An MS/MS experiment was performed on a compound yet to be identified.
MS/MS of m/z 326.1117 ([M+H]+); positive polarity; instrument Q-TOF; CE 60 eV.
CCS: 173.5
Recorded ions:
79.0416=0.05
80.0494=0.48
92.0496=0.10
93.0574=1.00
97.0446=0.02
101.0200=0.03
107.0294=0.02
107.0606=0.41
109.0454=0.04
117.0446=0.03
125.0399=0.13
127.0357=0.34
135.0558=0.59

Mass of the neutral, [M+H]+ basis: 326.1117 - 1.0073 = 325.1044 Da
Taking C15H14F3N3O2 from the 58 candidates at 10 ppm (+1.9 ppm error, RDBE 9).
Can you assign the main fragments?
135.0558 C7H7N2O+, loss of C8H8F3NO
127.0357 C7H5F2+, loss of C8H10FN3O2
107.0606 C6H7N2+, loss of C9H8F3NO2
93.0574 C6H7N+, loss of C9H8F3N2O2
80.0494 C5H6N+, loss of C10H9F3N2O2
This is 3-{[2-(difluoromethoxy)-6-fluorophenyl]methyl}-1-[(pyridin-4-yl)methyl]urea (C15H14F3N3O2): O=C(NCc1ccncc1)NCc1c(F)cccc1OC(F)F
